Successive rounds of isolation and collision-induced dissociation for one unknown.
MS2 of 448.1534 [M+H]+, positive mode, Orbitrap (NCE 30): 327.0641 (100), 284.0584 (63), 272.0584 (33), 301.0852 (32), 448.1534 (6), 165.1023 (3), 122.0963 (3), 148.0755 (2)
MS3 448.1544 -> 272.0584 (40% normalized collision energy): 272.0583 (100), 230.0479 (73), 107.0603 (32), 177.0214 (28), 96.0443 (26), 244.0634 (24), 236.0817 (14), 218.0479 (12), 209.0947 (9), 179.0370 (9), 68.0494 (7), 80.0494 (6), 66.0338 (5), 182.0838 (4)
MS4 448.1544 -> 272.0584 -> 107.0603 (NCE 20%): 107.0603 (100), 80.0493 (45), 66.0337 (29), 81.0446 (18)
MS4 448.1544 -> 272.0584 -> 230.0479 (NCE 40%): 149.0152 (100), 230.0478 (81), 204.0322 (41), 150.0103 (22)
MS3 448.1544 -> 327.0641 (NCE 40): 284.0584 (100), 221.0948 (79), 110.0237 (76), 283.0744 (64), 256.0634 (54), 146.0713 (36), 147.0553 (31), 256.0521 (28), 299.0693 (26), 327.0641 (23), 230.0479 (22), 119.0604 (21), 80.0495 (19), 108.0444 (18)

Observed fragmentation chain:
C24H23ClN5O2+ -(C10H12N2O)-> C14H11ClN3O+ -(C8H4ClNO)-> C6H7N2+
C24H23ClN5O2+ -(C10H12N2O)-> C14H11ClN3O+ -(C2H2O)-> C12H9ClN3+
C24H23ClN5O2+ -(C8H11N)-> C16H12ClN4O2+
{"formula": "C24H22ClN5O2", "smiles": "CCc1ccc(NC(=O)N2CCc3nc4cc(-c5ccccc5Cl)[nH]n4c(=O)c3C2)cc1"}
